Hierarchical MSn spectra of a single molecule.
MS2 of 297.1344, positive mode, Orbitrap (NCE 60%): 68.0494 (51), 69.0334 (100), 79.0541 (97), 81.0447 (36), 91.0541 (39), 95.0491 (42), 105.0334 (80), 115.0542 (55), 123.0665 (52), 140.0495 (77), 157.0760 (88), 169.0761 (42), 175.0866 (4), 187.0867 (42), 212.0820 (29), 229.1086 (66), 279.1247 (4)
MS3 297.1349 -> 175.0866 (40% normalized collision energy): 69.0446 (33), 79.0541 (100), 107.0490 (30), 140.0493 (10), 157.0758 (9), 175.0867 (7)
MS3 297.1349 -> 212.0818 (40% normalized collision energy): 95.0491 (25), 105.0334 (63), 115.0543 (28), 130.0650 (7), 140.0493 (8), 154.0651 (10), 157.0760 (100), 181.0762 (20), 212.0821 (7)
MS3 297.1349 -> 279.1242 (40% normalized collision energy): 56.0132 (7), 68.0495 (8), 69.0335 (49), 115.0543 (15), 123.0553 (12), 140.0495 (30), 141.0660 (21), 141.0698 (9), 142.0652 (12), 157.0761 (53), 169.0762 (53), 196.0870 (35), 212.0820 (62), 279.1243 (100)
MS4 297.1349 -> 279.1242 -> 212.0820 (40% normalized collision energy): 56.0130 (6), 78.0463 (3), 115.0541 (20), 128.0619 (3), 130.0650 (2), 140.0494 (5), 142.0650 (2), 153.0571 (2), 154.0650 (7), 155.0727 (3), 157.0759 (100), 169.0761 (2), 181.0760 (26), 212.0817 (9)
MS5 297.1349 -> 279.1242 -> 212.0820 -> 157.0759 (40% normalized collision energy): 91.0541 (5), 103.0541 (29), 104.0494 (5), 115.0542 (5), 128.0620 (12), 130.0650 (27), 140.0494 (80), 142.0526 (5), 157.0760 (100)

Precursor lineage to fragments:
C16H17N4O2+ -(C6H6N2O)-> C10H11N2O+
C16H17N4O2+ -(H2O)-> C16H15N4O+
- Which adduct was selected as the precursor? [M+H]+
- Which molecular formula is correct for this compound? C16H16N4O2
- Canonical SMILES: OC(c1ccccc1)c1cnn(Cc2noc(C3CC3)n2)c1
